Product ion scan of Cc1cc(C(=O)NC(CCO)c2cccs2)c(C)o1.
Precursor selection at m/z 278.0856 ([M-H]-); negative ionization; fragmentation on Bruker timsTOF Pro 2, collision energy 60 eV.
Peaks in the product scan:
| m/z | RelativeIntensity |
| ---: | ---: |
| 82.9962 | 100 |
| 85.0116 | 15 |
| 92.0494 | 3 |
| 93.0328 | 7 |
| 95.0385 | 3 |
| 95.0503 | 13 |
| 109.0104 | 3 |
| 109.0217 | 3 |
| 122.0592 | 5 |
| 122.0633 | 3 |
| 126.0364 | 4 |
| 149.0464 | 8 |
Collision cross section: 167.8
